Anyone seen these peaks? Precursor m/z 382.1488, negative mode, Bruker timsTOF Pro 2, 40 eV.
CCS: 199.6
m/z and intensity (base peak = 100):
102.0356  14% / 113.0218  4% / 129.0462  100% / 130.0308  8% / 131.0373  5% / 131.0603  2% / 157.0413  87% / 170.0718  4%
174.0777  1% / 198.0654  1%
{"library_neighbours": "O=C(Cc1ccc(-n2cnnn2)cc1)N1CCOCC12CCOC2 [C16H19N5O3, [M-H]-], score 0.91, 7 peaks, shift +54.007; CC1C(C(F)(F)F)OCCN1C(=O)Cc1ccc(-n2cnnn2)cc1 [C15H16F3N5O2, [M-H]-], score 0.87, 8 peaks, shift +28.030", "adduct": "[M-H]-", "neutral_mass": "383.1558", "formula": "C20H19F2N5O", "smiles": "O=C(Cc1ccc(-n2cnnn2)cc1)N1CCC(c2cccc(F)c2F)CC1"}
